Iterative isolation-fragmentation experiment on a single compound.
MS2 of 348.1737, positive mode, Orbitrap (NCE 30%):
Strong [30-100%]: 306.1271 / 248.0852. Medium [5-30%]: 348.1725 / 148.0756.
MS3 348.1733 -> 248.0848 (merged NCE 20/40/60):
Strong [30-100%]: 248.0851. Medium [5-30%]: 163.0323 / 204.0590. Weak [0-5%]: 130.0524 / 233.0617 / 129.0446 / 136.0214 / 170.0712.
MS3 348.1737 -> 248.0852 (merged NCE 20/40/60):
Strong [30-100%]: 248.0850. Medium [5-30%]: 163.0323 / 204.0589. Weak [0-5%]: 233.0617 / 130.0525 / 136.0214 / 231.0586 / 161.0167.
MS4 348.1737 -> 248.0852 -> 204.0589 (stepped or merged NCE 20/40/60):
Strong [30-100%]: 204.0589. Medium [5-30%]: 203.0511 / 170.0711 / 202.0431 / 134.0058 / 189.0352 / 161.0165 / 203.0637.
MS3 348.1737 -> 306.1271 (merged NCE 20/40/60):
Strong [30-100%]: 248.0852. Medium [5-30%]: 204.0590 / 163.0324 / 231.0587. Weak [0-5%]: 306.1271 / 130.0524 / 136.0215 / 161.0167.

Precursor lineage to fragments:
C18H26N3O2S+ -(C6H12O)-> C12H14N3OS+ -(C2H4O)-> C10H10N3S+
C18H26N3O2S+ -(C3H6)-> C15H20N3O2S+
Which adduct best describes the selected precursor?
[M+H]+
Formula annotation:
C18H25N3O2S
Candidate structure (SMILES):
CC(C)Sc1nc(N2CCOCC2)c2c(c1C#N)CC(C)(C)OC2
